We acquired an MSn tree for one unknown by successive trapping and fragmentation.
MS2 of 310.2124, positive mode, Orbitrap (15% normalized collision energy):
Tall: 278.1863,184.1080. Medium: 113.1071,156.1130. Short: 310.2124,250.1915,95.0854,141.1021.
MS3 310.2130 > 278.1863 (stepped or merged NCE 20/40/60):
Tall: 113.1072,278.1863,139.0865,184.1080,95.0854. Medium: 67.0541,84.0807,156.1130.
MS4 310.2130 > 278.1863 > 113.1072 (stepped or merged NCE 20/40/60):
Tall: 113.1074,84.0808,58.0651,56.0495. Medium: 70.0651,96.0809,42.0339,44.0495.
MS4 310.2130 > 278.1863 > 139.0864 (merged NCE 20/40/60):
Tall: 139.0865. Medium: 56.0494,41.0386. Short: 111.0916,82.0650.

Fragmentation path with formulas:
C16H28N3O3+ -(CH4O)-> C15H24N3O2+ -(C9H11NO2)-> C6H13N2+
C16H28N3O3+ -(CH4O)-> C15H24N3O2+ -(C8H13NO)-> C7H11N2O+
1. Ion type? [M+H]+
2. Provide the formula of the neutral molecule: C16H27N3O3
3. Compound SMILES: COC1(CNC(=O)N2CCN(C3CC3)C(=O)C2)CCCCC1
